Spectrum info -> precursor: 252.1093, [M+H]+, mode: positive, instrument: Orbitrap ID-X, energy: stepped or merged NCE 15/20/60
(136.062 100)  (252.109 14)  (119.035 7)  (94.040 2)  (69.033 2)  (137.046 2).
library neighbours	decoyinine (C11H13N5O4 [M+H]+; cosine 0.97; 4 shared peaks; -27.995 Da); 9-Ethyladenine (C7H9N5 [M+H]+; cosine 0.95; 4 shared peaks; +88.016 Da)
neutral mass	251.1018
candidate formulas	C10H13N5O3 (+0.7 ppm), C8H15F2N5S (+1.6 ppm), C7H14FN5O4 (-3.8 ppm); 4 CHNOPSFCl formulas within 5 ppm
formula	C10H13N5O3
diagnostic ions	136.062 = protonated adenine
np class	Carbohydrates > Nucleosides > Purine nucleos(t)ides
name	Cordycepin
smiles	Nc1ncnc2c1ncn2C1OC(CO)CC1O
